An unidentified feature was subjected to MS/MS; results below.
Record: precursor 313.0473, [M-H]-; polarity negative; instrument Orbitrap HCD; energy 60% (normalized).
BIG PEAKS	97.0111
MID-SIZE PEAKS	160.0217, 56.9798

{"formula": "C16H14N2OS2", "smiles": "Cc1ccc(C(=O)NCc2cncc(-c3cccs3)c2)s1"}
